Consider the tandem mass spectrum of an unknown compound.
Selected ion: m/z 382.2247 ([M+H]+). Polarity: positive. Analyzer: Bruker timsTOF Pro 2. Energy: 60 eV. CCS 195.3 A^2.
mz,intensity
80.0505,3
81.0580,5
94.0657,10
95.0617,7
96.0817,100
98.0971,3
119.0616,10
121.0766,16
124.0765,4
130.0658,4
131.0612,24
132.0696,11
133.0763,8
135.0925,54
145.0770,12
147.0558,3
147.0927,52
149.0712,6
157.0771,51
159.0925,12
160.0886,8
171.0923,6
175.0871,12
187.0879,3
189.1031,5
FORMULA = C21H27N5O2
SMILES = Cc1cnn(C2CCN(CC(=O)N3c4ccccc4NC(=O)CC3C)CC2)c1
